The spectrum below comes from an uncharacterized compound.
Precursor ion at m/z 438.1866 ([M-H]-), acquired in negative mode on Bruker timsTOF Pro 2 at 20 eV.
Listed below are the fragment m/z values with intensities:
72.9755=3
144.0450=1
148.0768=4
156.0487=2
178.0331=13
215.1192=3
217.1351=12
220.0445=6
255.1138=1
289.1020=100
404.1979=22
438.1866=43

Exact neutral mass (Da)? 439.1930
Any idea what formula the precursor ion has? C24H28N3O3S-
Formula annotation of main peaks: 220.0445 C11H10NO2S-; 217.1351 C13H17N2O-; 215.1192 C13H15N2O-; 178.0331 C9H8NOS-; 148.0768 C9H10NO-
m/z 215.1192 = C13H15N2O-
If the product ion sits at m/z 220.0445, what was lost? C13H18N2O
What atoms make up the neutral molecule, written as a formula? C24H29N3O3S
Sum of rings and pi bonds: 12
Functional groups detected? amide; thioether; benzene ring; piperidine
Any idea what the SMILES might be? Cc1ccc(NC(=O)CSCC(=O)N2CCC(C(=O)NCc3ccccc3)CC2)cc1
